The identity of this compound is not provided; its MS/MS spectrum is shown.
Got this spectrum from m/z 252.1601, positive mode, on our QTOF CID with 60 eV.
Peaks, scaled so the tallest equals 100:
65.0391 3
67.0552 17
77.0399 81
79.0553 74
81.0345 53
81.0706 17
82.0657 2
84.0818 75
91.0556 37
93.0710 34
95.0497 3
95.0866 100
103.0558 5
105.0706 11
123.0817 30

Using [M+H]+, the arithmetic 252.1601 - 1.0073 gives 251.1528 Da for M.
10 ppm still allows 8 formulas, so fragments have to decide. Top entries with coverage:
C7H21N7OS 0.0 ppm, 39%
C14H21NO3 +2.7 ppm, 100%
C12H18FN5 -7.2 ppm, 100%
C7H18FN7O2 +8.8 ppm, 62%
Coverage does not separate C14H21NO3 from C12H18FN5; the formula is C14H21NO3 (+2.7 ppm, RDBE 5).
Fragments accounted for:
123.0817 C8H11O+, loss of C6H11NO2
95.0866 C7H11+, loss of C7H11NO3
93.0710 C7H9+, loss of C7H13NO3
91.0556 C7H7+, loss of C7H15NO3
84.0818 C5H10N+, loss of C9H12O3; tetrahydropyridinium (piperidine type)
81.0345 C5H5O+, loss of C9H17NO2
79.0553 C6H7+, loss of C8H15NO3
77.0399 C6H5+, loss of C8H17NO3
67.0552 C5H7+, loss of C9H15NO3
Fragment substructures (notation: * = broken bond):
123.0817 *C(=O)C=C1CCCCC1
95.0866 *C=C1CCCCC1
93.0710 *C=C1CCCCC1
84.0818 *C1CCCCN1*
Compound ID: 1-(2-cyclohexylideneacetyl)piperidine-2-carboxylic acid; molecular formula C14H21NO3; SMILES O=C(O)C1CCCCN1C(=O)C=C1CCCCC1
